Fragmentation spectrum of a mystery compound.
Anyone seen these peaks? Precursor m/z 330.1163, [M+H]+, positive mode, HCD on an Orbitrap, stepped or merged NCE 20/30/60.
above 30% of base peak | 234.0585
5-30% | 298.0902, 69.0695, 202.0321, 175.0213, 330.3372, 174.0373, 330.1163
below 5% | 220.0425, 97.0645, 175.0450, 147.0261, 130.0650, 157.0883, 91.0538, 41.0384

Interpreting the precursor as [M+H]+ gives M = 330.1163 - 1.0073, i.e. 329.1090 Da.
Taking C18H19NO3S from the 28 candidates at 5 ppm (+1.4 ppm error, RDBE 10).
Fragment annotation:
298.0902 C17H16NO2S+, loss of methanol (CH4O)
234.0585 C12H12NO2S+, loss of C6H8O
202.0321 C11H8NOS+, loss of C7H12O2
175.0213 C10H7OS+, loss of C8H13NO2
69.0695 C5H9+, loss of C13H11NO3S
Candidate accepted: s1c(-c2ccccc2)cc(C(=O)OC)c1NC(=O)C1CCCC1, C18H19NO3S.
